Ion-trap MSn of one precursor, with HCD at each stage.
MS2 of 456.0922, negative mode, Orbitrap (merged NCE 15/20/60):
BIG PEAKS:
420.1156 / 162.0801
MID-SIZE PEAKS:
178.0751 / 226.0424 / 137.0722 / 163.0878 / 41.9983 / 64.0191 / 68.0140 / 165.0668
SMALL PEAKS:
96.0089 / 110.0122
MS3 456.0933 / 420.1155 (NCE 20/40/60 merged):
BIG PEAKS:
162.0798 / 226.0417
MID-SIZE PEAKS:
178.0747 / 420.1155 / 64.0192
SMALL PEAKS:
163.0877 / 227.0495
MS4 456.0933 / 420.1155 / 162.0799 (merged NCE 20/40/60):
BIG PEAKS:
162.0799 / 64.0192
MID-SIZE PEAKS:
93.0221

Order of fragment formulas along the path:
C20H24Cl2N3O3S-, minus ClH gives C20H23ClN3O3S-
Adduct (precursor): [M+Cl]-
Elemental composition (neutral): C20H24ClN3O3S
Structural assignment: c1ccc(Cl)c(CC2CCCN2S(=O)(=O)c2c[nH]c(C(=O)N3CCCC3)c2)c1
